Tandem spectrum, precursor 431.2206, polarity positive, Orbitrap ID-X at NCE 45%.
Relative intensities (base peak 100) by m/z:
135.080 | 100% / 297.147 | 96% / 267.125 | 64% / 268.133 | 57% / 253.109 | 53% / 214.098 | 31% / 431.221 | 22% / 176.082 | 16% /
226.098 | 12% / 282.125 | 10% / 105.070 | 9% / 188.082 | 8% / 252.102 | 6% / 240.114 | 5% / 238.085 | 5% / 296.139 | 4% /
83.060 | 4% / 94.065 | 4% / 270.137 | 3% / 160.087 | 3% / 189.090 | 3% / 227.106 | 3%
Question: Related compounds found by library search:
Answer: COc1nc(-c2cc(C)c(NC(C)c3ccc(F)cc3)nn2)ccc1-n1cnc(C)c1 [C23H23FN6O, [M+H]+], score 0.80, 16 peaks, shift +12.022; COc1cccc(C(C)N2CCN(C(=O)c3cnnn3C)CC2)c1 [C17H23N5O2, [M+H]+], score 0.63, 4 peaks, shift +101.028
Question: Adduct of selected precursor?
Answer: [M+H]+
Question: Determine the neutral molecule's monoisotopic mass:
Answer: 430.2117
Question: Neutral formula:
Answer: C24H26N6O2
Question: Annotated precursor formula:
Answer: C24H27N6O2+
Question: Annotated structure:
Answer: COc1ccc(C(C)Nc2nnc(-c3ccc(-n4cnc(C)c4)c(OC)n3)cc2C)cc1
Question: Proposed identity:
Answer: A beta 42-IN-2
